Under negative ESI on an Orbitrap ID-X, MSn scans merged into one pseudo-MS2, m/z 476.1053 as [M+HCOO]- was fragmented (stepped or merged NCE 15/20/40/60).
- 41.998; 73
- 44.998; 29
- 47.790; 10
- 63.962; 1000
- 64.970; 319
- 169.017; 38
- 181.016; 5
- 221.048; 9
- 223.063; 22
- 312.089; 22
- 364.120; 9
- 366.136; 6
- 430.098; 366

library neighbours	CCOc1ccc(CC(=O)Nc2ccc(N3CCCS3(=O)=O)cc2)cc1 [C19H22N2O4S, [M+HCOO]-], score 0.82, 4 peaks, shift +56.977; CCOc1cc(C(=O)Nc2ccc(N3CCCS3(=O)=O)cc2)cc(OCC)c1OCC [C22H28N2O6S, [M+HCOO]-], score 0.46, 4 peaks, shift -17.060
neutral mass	431.1070
formula	C21H22ClN3O3S
fragments	430.098 C21H21ClN3O3S-; 64.970 HO2S-; 63.962 O2S-; 41.998 CNO-
diagnostic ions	41.998 = cyanate
rdbe	12
class	Sulfanilides
groups	amide, aniline nitrogen, sulfonamide, benzene ring, indole, aryl chloride
smiles	O=C(NCCc1c[nH]c2ccccc12)c1ccc(Cl)c(N2CCCCS2(=O)=O)c1
